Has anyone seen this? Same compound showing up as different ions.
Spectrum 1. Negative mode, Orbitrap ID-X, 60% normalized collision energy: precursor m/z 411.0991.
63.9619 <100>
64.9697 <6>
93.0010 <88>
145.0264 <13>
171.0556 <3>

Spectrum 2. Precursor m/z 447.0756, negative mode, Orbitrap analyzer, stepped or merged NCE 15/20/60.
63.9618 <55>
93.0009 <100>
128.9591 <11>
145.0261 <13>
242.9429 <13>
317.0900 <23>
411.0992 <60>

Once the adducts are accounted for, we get 412.1064 from 411.0991 as [M-H]-, 412.1062 from 447.0756 as [M+Cl]-.
Q: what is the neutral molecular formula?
C19H19F3N2O3S
Annotated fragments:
from the [M-H]- precursor, 171.0556 C10H7N2O-, 145.0264 C7H4F3-, 93.0010 C2H5O2S-, 64.9697 HO2S-, 63.9619 O2S-
Identify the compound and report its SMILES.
CCS(=O)(=O)N1CCCc2cc(NC(=O)c3ccccc3C(F)(F)F)ccc21
Substance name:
N-[1-(ethanesulfonyl)-1,2,3,4-tetrahydroquinolin-6-yl]-2-(trifluoromethyl)benzamide
